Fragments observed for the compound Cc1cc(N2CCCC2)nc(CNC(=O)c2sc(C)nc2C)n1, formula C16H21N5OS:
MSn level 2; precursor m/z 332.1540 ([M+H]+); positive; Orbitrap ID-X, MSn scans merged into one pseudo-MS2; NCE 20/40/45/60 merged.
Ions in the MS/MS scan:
MZ: 42.034; 44.979; 66.034; 70.065; 70.995; 80.049; 107.060; 112.021; 140.016; 176.118; 219.124; 286.109; 302.105; 314.143; 332.153
INTENSITY: 3; 40; 6; 26; 100; 2; 6; 78; 52; 11; 19; 4; 2; 29; 62
assignment: C2H4N+; -; -; C4H8N+; -; -; C6H7N2+; C5H6NS+; C6H6NOS+; C10H14N3+; C11H15N4O+; -; -; C16H20N5S+; C16H22N5OS+
